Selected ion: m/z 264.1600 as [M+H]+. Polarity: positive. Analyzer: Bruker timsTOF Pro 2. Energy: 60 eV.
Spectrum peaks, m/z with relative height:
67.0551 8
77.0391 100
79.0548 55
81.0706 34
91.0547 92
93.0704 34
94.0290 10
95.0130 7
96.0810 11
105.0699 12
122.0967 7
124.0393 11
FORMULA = C15H21NO3
GROUPS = carboxylic acid; amide; piperidine
SMILES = O=C(O)C1CC1C(=O)N1CCCC2(CC=CCC2)C1
